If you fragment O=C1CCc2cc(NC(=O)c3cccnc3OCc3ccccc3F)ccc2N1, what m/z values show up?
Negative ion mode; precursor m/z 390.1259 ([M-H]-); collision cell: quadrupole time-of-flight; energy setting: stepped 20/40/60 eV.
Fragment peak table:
390.126: 484
280.070: 41
228.046: 217
187.049: 136
161.072: 1000
159.057: 22
133.040: 42
106.030: 58
95.030: 122
75.024: 28
